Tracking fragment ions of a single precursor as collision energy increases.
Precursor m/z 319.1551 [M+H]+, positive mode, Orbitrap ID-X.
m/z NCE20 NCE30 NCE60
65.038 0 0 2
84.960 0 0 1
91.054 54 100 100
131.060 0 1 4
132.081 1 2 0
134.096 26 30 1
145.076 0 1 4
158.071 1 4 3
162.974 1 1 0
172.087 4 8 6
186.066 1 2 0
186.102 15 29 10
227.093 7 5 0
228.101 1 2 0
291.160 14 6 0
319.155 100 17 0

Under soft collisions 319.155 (C19H19N4O+) leads; under hard collisions 91.054 (C7H7+) leads.
Q: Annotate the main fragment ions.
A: 291.160 C18H19N4+; 186.102 C11H12N3+; 134.096 C9H12N+; 91.054 C7H7+
Q: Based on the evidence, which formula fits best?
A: C19H18N4O
Q: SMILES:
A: O=C1CN(c2cnc3ccccc3n2)CCN1Cc1ccccc1
